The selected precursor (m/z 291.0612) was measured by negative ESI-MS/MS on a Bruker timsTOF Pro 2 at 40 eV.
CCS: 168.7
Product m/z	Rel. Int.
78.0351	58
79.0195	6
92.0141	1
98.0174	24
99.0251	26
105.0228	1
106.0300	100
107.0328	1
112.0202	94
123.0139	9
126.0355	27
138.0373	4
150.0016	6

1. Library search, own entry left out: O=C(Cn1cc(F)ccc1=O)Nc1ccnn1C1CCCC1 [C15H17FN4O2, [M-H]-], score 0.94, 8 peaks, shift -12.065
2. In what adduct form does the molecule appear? [M-H]-
3. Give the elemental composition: C14H13FN2O2S
4. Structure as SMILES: CSc1cccc(NC(=O)Cn2cc(F)ccc2=O)c1
